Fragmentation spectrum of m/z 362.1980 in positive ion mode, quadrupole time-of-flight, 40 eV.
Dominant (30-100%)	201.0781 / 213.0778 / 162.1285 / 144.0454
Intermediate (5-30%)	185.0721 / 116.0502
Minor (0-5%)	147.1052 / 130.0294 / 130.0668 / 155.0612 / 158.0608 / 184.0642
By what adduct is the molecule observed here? [M+H]+. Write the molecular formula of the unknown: C21H23N5O. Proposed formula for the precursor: C21H24N5O+. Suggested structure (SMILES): CCc1ccc(NCc2nnc3n(C)c(=O)c4ccccc4n23)cc1CC.
